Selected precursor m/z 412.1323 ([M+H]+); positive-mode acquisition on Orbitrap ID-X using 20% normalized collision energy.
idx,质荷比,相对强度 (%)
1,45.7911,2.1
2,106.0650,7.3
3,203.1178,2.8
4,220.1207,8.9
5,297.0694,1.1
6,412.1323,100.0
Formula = C21H21N3O4S
Fragments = 220.1207 C12H16N2O2+, 106.0650 C7H8N+
Rdbe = 13
Smiles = O=C(Cc1ccc(NS(=O)(=O)c2cccc3cccnc23)cc1)N1CCOCC1
